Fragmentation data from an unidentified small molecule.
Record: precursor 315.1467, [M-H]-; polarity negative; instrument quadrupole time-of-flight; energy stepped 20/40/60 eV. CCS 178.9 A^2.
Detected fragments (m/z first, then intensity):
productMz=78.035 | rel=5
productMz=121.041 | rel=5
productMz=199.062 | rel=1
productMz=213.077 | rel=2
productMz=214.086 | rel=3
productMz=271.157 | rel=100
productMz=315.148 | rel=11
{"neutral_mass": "316.1535", "precursor_ion": "C16H19N4O3-", "fragments": "271.157 C15H19N4O-; 121.041 C6H5N2O-; 78.035 C5H4N-", "neutral_losses": "CO2 (carbon dioxide) to 271.157", "formula": "C16H20N4O3", "rdbe": "9", "groups": "carboxylic acid, amide, pyridine, pyrazole", "smiles": "Cn1cc(C(NC(=O)c2cccc(C(=O)O)n2)C(C)(C)C)cn1"}
